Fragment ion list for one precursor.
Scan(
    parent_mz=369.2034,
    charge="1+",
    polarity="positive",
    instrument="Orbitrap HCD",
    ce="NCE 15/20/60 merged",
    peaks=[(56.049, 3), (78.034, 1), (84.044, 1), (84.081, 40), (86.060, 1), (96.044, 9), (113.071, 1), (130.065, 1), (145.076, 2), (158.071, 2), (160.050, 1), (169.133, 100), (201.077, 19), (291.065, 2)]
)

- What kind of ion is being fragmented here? [M+H]+
- Give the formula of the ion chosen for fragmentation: C19H25N6O2+
- Anyone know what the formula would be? C19H24N6O2
- Structure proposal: Cc1cc(NC(=O)N2CCCC(N3CCCC3=O)C2)n(-c2ccccn2)n1
